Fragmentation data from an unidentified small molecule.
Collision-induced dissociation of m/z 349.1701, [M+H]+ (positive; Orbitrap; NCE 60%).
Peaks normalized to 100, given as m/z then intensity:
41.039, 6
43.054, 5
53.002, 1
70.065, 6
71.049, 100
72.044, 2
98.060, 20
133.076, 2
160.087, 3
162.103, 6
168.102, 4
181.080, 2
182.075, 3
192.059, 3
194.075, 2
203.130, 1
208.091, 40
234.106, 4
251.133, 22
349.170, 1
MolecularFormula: C17H24N4O2S. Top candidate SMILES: CSc1nc(C2CC2)cc(N2CCN(C(=O)C3CCCO3)CC2)n1. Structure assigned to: 4-cyclopropyl-2-(methylsulfanyl)-6-[4-(oxolane-2-carbonyl)piperazin-1-yl]pyrimidine.
